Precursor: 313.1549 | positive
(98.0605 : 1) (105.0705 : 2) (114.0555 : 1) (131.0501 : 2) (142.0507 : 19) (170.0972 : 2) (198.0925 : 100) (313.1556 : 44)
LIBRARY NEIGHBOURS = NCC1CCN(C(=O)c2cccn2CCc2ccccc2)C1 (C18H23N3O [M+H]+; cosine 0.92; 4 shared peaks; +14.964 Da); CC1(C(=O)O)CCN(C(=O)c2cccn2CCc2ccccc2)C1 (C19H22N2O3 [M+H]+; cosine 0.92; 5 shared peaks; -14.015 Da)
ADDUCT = [M+H]+
FORMULA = C18H20N2O3
FRAGMENTS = 198.0925 C13H12NO+; 142.0507 C6H8NO3+
SMILES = O=C(O)C1CCN(C(=O)c2cccn2CCc2ccccc2)C1
INSTRUMENT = Bruker timsTOF Pro 2
COLLISION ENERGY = 20 eV
CCS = 169.5
